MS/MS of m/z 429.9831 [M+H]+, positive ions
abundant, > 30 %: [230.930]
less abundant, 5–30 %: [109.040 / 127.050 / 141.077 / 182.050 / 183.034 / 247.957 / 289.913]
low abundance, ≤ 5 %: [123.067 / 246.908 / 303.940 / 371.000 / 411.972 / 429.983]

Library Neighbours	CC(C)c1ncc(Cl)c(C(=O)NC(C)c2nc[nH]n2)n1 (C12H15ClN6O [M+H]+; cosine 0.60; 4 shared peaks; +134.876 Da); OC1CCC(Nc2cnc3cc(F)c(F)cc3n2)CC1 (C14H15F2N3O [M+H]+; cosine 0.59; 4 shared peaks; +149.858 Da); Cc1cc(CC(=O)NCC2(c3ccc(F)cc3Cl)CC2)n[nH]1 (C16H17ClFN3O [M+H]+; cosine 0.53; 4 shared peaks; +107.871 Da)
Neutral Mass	428.9756
Formula	C13H12IN5O2S
Smiles	Cc1cc(C(=O)NNC(=S)NC(=O)c2ccccc2I)n[nH]1
Instrument	Orbitrap ID-X
Collision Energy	NCE 20%
